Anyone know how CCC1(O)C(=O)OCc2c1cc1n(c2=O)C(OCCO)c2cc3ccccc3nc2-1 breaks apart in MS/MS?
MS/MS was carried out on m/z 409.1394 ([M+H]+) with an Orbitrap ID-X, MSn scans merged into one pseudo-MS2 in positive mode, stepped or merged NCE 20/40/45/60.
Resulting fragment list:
strong (>30%): 218.0842 [C15H10N2+] 219.0920 [C15H11N2+] 275.1184 [C18H15N2O+] 303.1135 [C19H15N2O2+] 347.1027 [C20H15N2O4+]
medium (5-30%): 190.0653 191.0731 216.0685 [C15H8N2+] 217.0763 [C15H9N2+] 236.0948 [C15H12N2O+] 260.0947 [C17H12N2O+] 409.1396 [C22H21N2O6+]
